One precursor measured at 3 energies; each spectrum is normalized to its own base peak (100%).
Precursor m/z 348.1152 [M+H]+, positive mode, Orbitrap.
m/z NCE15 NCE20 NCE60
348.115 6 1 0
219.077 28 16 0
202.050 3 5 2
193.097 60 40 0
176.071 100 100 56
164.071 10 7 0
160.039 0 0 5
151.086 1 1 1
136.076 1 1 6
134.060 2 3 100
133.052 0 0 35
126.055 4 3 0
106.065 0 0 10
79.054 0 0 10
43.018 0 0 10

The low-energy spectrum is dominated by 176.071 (C10H10NO2+), the high-energy spectrum by 134.060 (C8H8NO+).
Formula	C17H15F2N3O3
Smiles	Cc1noc(C)c1-c1ccc(CNC(=O)Nc2c(F)cccc2F)o1
